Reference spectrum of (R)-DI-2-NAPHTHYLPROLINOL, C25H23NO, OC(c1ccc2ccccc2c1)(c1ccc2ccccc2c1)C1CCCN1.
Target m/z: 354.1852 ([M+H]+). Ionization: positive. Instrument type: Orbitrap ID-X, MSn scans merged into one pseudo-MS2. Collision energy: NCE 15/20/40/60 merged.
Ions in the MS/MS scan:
```text
- 141.0696 [3]
- 152.0619 [2]
- 180.0806 [33]
- 208.1120 [9]
- 267.1164 [2]
- 336.1745 [100]
- 354.1850 [4]
```
